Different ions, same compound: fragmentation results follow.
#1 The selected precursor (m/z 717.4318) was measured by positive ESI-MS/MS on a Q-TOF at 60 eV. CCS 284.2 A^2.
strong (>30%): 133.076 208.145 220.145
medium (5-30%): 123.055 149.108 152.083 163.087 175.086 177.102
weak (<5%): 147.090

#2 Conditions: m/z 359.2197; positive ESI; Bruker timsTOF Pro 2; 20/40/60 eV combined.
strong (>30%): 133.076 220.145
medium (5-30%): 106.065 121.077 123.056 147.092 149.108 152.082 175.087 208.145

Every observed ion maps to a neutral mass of 358.2123 from 717.4318 as [2M+H]+; 358.2124 from 359.2197 as [M+H]+.
Q: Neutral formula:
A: C18H26N6O2
Q: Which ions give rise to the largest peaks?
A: from the [2M+H]+ precursor, 220.145 C12H18N3O+; 208.145 C11H18N3O+; 175.086 C10H11N2O+; 133.076 C8H9N2+; 123.055 C6H7N2O+
Q: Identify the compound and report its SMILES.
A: CCN1C(=O)CCC(CNC(=O)c2cc(C)n(C)n2)C1c1cnn(C)c1
